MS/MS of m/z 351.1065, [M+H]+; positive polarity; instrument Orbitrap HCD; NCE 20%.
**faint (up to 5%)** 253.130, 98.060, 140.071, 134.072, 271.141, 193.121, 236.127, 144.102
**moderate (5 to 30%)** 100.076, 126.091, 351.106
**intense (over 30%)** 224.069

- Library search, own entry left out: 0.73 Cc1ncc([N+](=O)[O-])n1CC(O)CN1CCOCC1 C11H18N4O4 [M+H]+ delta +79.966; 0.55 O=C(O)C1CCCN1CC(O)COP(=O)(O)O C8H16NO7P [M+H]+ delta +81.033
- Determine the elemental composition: C11H19N4O7P
- Identify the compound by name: Dextrorotation nimorazole phosphate ester
- Proposed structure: Cc1ncc([N+](=O)[O-])n1CC(CN1CCOCC1)OP(=O)(O)O
